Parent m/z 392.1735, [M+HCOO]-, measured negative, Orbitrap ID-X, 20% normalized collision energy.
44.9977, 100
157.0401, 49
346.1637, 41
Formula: C20H21N5O
Smiles: CCC1c2ccccc2CCN1C(=O)Cc1ccc(-n2cnnn2)cc1
